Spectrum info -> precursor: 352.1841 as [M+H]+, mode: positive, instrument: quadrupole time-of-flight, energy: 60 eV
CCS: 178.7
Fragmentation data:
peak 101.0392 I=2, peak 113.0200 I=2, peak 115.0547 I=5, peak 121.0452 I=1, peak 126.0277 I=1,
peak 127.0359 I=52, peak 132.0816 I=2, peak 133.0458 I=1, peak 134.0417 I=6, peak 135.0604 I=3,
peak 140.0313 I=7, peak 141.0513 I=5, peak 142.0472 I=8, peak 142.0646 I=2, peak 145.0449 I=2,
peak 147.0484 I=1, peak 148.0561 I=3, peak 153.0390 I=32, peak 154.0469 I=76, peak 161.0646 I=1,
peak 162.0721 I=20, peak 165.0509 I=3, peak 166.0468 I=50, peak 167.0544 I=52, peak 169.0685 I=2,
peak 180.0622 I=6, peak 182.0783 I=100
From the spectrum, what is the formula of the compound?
C18H23F2N3O2
Compound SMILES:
CC(=O)NC1CCCN(C(=O)CN2CCCc3cc(F)c(F)cc32)C1
